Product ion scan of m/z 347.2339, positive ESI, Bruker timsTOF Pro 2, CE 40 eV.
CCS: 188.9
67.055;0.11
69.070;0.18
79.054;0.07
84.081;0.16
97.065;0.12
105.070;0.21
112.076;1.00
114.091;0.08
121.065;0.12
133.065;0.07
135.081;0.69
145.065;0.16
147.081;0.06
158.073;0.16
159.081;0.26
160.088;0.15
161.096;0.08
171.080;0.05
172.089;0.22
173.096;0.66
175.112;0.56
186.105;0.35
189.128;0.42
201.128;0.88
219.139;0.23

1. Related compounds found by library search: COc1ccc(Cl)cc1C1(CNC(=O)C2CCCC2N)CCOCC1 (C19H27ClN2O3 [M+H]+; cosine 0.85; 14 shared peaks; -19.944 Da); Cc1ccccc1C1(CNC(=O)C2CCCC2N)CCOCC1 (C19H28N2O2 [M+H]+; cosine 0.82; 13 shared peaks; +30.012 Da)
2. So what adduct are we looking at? [M+H]+
3. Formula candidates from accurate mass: C13H30N8OS (+0.9 ppm), C19H35ClO3 (-2.5 ppm), C20H30N2O3 (+2.8 ppm), C18H32F2N2S (+3.5 ppm), C15H30F4N2O2 (+6.6 ppm); 20 CHNOPSFCl formulas within 10 ppm
4. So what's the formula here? C20H30N2O3
5. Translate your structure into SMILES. O=C(NCC1(c2cc(C)ccc2OC)CCOCC1)C1CCC(N)C1
